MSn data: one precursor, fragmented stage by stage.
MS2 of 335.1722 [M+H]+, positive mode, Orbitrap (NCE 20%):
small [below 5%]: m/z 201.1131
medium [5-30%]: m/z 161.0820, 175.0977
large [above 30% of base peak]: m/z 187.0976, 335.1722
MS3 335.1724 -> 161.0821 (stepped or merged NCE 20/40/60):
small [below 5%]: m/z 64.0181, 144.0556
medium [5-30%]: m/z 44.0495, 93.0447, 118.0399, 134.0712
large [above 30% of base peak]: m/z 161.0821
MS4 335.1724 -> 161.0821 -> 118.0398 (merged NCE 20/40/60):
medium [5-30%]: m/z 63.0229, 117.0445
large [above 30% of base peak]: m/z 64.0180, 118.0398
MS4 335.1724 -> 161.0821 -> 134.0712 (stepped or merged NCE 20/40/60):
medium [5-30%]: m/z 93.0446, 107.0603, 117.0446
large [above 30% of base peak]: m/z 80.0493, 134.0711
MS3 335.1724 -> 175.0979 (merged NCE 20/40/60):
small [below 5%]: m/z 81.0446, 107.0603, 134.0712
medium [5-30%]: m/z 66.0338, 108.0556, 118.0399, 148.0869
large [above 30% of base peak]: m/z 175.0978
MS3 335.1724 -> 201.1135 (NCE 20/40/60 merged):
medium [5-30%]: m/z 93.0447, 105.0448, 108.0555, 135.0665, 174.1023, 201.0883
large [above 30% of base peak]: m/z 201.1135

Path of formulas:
C17H19N8+ -(C9H10N4)-> C8H9N4+ -(C2H5N)-> C6H4N3+
C17H19N8+ -(C9H10N4)-> C8H9N4+ -(CHN)-> C7H8N3+
C17H19N8+ -(C8H8N4)-> C9H11N4+
C17H19N8+ -(C6H6N4)-> C11H13N4+
Molecular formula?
C17H18N8
Any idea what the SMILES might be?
Cc1cc(N2CCN(c3ncnc4cc[nH]c34)CC2)n2nccc2n1
